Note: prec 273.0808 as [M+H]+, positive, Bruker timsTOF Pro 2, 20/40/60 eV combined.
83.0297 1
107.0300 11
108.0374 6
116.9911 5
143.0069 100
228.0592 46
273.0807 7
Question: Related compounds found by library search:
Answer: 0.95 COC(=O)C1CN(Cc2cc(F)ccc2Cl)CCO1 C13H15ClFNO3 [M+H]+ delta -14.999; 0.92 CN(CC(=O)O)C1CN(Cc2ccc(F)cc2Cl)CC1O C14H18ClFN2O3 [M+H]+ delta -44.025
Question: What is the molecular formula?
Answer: C12H14ClFN2O2
Question: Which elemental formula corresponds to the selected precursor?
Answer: C12H15ClFN2O2+
Question: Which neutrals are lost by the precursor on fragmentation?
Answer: CH3NO (formamide (or NH3 + CO)) to 228.0592
Question: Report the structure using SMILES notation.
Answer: NC(=O)C1COCCN1Cc1ccc(Cl)c(F)c1
